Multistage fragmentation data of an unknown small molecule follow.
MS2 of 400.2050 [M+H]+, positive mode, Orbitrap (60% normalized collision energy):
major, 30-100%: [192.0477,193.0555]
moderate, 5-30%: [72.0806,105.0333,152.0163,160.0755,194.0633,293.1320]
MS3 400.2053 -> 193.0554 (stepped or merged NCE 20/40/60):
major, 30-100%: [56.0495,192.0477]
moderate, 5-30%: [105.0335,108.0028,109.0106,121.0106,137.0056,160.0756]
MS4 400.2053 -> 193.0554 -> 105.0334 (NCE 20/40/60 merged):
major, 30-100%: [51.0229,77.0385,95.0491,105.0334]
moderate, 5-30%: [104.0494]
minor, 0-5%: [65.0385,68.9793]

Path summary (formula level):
C22H30N3O2S+ -(C12H19N2O)-> C10H11NOS+ -(C3H6NS)-> C7H5O+
Question: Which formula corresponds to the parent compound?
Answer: C22H29N3O2S
Question: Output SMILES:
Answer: C(=O)(CSc1ccccc1C(=O)N(C)CCN(C)c1ccccc1)NC(C)C
